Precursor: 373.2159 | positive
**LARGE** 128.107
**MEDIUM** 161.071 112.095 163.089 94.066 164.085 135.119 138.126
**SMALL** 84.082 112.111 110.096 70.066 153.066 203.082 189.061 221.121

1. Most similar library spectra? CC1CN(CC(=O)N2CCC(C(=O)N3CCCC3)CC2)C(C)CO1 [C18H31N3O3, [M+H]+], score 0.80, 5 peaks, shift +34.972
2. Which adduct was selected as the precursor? [M+H]+
3. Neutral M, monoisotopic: 372.2083
4. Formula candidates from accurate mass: C18H32N2O4S (+0.9 ppm), C17H34ClFO5 (+2.0 ppm), C21H31F3S (-3.3 ppm), C19H25FN6O (+3.3 ppm), C15H28N6O5 (-9.4 ppm); 55 CHNOPSFCl formulas within 10 ppm
5. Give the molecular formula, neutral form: C18H32N2O4S
6. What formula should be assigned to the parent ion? C18H33N2O4S+
7. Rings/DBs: 4
8. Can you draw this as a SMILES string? CC1CN(CC(=O)N(C2CCCCC2)C2CCS(=O)(=O)C2)CC(C)O1
9. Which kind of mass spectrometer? Bruker timsTOF Pro 2
10. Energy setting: 40 eV
11. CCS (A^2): 196.1
